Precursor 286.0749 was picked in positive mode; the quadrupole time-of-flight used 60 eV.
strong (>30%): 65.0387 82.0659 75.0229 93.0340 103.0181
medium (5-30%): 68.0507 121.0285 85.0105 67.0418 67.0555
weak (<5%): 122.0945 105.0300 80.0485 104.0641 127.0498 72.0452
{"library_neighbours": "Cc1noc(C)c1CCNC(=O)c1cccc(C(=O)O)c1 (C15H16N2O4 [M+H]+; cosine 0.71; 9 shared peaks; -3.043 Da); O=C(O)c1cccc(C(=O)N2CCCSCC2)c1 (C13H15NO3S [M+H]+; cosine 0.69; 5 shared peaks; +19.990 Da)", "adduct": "[M+H]+", "formula": "C12H15NO5S", "precursor_ion": "C12H16NO5S+", "fragments": "82.0659 C5H8N+, 75.0229 C6H3+, 65.0387 C5H5+", "smiles": "CCC1(O)CN(S(=O)(=O)c2ccc(C(=O)O)cc2)C1"}
